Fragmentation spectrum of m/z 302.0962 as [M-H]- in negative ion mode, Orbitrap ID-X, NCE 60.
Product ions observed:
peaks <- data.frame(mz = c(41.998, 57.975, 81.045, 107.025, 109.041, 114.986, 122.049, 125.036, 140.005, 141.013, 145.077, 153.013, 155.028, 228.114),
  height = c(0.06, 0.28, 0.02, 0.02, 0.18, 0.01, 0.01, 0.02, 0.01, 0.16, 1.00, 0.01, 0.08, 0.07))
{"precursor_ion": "C15H16N3O2S-", "fragments": "155.028 C6H7N2OS-, 141.013 C5H5N2OS-, 109.041 C5H5N2O-, 57.975 CNS-, 41.998 CNO-", "formula": "C15H17N3O2S", "groups": "amide; thioether; benzene ring; pyrimidine", "smiles": "Cc1ccc(C)c(NC(=O)CSc2nc(=O)cc(C)[nH]2)c1"}
